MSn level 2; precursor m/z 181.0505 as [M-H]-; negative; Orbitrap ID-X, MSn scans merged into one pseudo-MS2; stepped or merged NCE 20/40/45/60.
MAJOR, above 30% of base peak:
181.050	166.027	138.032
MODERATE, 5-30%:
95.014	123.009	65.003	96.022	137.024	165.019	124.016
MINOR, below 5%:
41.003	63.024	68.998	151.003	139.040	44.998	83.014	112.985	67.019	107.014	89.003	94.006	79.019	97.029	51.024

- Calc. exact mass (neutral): 182.0579
- Assign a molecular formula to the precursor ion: C9H9O4-
- Exercise: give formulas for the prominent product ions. 166.027 C8H6O4-, 138.032 C7H6O3-, 123.009 C6H3O3-, 96.022 C5H4O2-, 95.014 C5H3O2-
- Interpret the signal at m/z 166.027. C8H6O4-
- Neutral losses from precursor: CH3 (a methyl radical) to 166.027
- Which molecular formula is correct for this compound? C9H10O4
- Total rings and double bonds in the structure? 5
- Predicted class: Organic oxygen compounds / Organooxygen compounds
- Natural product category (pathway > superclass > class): Polyketides > Phloroglucinols
- What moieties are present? ketone; phenol; methoxy; benzene ring
- Structure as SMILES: COc1cc(O)cc(O)c1C(C)=O
- Give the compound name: 1-(2,4-Dihydroxy-6-methoxyphenyl)ethan-1-one
